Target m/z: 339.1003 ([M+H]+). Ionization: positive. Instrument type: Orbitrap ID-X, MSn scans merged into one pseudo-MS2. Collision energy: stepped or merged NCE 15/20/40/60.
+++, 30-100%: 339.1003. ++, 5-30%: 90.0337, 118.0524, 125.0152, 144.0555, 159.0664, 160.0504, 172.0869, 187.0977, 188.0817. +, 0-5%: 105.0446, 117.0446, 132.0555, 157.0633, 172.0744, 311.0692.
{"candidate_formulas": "C13H20F2N2O2S2 (-1.2 ppm), C18H15ClN4O (-1.2 ppm), C16H19FN2OS2 (+2.2 ppm), C15H21ClF2O2S (+3.4 ppm), C21H13F3O (+3.5 ppm); 47 CHNOPSFCl formulas within 5 ppm", "formula": "C18H15ClN4O", "fragments": "311.0692 C16H12ClN4O+, 187.0977 C10H11N4+, 172.0744 C9H8N4+, 159.0664 C8H7N4+, 125.0152 C7H6Cl+, 118.0524 C7H6N2+, 117.0446 C7H5N2+", "diagnostic_ions": "125.0152 = chlorobenzyl", "rdbe": "13", "groups": "benzene ring; imidazole; aryl chloride", "name": "6-{5-[(4-CHLOROPHENYL)METHYL]-1,2,4-OXADIAZOL-3-YL}-1-ETHYL-1H-1,3-BENZODIAZOLE", "smiles": "CCn1cnc2ccc(-c3noc(Cc4ccc(Cl)cc4)n3)cc21"}
